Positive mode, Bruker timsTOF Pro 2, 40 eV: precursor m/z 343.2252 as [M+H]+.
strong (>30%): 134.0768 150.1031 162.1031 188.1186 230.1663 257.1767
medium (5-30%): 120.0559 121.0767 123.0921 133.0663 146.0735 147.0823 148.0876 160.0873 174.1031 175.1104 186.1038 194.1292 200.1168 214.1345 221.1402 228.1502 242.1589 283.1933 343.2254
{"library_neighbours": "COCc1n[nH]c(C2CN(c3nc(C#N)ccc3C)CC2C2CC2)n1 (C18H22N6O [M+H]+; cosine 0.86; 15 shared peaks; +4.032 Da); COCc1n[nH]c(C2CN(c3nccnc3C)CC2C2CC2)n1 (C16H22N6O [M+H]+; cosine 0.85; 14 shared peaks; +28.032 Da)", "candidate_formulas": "C16H31N4O2P (-1.6 ppm), C18H26N6O (+3.3 ppm), C20H32F2S (-4.0 ppm), C12H31ClN6O3 (+9.7 ppm), C12H31FN6O2S (-9.9 ppm); 25 CHNOPSFCl formulas within 10 ppm", "formula": "C18H26N6O", "precursor_ion": "C18H27N6O+", "fragments": "230.1663 C14H20N3+, 188.1186 C11H14N3+, 174.1031 C10H12N3+, 162.1031 C9H12N3+, 160.0873 C9H10N3+, 150.1031 C8H12N3+, 123.0921 C7H11N2+, 121.0767 C7H9N2+", "smiles": "C1C(C2CC2)C(c2nc(COC)n[nH]2)CN1c1nccnc1C(C)C"}
